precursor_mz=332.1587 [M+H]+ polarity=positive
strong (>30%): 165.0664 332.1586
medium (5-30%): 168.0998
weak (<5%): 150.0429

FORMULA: C15H20F3N3O2
FRAGMENTS: 168.0998 C7H13F3N+; 165.0664 C8H9N2O2+
SMILES: COc1ncc(C)cc1NC(=O)N1CCC(C(F)(F)F)C1(C)C
NAME: N-(2-methoxy-5-methylpyridin-3-yl)-2,2-dimethyl-3-(trifluoromethyl)pyrrolidine-1-carboxamide
INSTRUMENT: Bruker timsTOF Pro 2
COLLISION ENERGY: 20 eV
CCS: 179.0
